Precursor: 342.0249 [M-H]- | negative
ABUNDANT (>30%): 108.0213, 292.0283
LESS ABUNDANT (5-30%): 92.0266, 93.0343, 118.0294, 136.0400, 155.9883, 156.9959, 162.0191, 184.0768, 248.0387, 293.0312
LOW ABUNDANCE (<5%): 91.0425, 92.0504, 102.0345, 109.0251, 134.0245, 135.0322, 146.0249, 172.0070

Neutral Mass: 343.0326
Formula: C14H11F2NO5S
Name: 3-[2-(difluoromethoxy)benzenesulfonamido]benzoic acid
Smiles: c1cccc(S(=O)(=O)Nc2cccc(C(=O)O)c2)c1OC(F)F
Instrument: Bruker timsTOF Pro 2
Collision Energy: 40 eV
Ccs: 166.6
